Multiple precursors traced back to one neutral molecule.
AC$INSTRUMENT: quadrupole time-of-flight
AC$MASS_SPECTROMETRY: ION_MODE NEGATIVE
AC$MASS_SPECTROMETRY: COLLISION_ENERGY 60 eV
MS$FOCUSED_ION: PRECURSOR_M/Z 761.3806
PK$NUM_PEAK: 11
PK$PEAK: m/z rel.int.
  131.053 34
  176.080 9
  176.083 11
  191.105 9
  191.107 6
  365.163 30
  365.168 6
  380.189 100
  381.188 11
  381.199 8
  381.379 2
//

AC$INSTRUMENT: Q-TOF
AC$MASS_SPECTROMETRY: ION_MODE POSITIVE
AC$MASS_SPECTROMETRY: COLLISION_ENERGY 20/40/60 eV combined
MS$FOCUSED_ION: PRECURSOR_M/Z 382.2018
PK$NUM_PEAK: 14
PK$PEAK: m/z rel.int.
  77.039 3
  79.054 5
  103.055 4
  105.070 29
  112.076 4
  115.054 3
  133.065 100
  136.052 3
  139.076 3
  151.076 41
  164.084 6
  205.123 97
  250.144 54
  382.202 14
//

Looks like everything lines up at 381.1939 from 761.3806 as [2M-H]-, 381.1945 from 382.2018 as [M+H]+ neutral.
1. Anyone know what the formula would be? C23H27NO4
2. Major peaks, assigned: from the [M+H]+ precursor, 250.144 C14H20NO3+, 205.123 C13H17O2+, 151.076 C9H11O2+, 133.065 C9H9O+, 105.070 C8H9+
3. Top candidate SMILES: COc1ccc(C2(C(=O)NC3CCc4c(O)cccc43)CCCC2)cc1OC
4. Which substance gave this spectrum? 1-(3,4-dimethoxyphenyl)-N-(4-hydroxy-2,3-dihydro-1H-inden-1-yl)cyclopentane-1-carboxamide
